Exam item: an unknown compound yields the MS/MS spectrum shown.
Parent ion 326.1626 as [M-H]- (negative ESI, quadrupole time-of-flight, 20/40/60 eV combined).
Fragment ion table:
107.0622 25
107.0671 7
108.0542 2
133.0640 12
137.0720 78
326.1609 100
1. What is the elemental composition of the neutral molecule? C17H21N5O2
2. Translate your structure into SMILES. O=C(Nc1ccc(N2CCCC2)cn1)c1c[nH]nc1C1CCOC1
3. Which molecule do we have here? 3-(oxolan-3-yl)-N-[5-(pyrrolidin-1-yl)pyridin-2-yl]-1H-pyrazole-4-carboxamide
